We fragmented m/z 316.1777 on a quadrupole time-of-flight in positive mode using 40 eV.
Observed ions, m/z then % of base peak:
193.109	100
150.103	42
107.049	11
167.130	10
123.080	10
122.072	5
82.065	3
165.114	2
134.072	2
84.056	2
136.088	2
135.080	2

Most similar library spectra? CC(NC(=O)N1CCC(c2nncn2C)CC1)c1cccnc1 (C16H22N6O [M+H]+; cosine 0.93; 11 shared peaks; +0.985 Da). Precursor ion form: [M+H]+. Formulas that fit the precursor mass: C16H21N5O2 (+2.9 ppm), C15H26ClN3O2 (-3.0 ppm), C8H26ClN9S (-5.1 ppm), C11H22ClN9 (+5.6 ppm); 24 CHNOPSFCl formulas within 10 ppm. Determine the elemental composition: C16H21N5O2. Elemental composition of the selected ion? C16H22N5O2+. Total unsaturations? 9. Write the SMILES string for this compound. Cn1cnnc1C1CCN(C(=O)NCc2cccc(O)c2)CC1.
